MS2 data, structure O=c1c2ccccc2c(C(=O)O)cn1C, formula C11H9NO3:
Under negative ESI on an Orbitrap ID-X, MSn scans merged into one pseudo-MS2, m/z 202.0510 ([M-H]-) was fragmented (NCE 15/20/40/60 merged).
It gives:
[41.998, 9] (CNO-)
[101.040, 11]
[115.043, 29] (C8H5N-)
[128.050, 9] (C9H6N-)
[158.061, 100] (C10H8NO-)
[202.050, 25] (C11H8NO3-)
